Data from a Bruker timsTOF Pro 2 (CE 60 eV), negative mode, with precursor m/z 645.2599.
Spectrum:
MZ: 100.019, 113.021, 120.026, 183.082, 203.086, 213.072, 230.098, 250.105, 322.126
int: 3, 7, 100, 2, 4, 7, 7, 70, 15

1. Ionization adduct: [2M-H]-
2. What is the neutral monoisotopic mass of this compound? 323.1333
3. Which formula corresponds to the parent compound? C17H19F2NO3
4. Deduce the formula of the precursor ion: C34H37F4N2O6-
5. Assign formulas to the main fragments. 322.126 C17H18F2NO3-; 250.105 C14H14F2NO-; 230.098 C14H13FNO-; 213.072 C14H10FO-; 120.026 C7H3FN-
6. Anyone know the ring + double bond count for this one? 8
7. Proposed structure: O=C(O)CCN(Cc1cccc(F)c1F)C(=O)C1C2CCCC21
